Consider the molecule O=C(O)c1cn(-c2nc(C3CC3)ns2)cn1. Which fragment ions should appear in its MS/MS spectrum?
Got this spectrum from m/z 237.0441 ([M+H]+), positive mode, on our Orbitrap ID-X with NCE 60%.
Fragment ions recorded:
44.979: 7
68.013: 9
68.049: 10
87.001: 6 <C2H3N2S+>
92.024: 8
93.008: 6 <C4HN2O+>
96.985: 22 <C3HN2S+>
100.021: 14
120.019: 33
138.029: 100
151.991: 5
170.002: 9
